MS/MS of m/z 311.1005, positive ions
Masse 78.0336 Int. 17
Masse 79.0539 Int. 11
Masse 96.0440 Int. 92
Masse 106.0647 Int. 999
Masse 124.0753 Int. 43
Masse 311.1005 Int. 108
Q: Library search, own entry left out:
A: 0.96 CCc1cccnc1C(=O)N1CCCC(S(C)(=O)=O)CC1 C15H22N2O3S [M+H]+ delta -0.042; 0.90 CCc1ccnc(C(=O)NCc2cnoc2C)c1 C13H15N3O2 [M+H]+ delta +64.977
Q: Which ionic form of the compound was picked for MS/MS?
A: [M+H]+
Q: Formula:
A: C15H13F3N2O2
Q: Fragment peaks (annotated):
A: 124.0753 C7H10NO+; 106.0647 C7H8N+
Q: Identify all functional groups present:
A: carbamate, benzene ring, pyridine, trifluoromethyl
Q: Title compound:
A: 2-(2-pyridinyl)ethyl 3-(trifluoromethyl)phenylcarbamate
Q: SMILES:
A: O=C(Nc1cccc(C(F)(F)F)c1)OCCc1ccccn1
Q: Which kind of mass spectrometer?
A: Orbitrap ID-X
Q: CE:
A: stepped or merged NCE 20/30/60
